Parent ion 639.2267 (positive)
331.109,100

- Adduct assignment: [2M+Na]+
- Which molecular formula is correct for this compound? C15H20N2O3S
- PRECURSOR_FORMULA: C30H40N4NaO6S2+
- Which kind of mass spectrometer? Bruker timsTOF Pro 2
- Energy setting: 20 eV
- CCS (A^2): 227.2
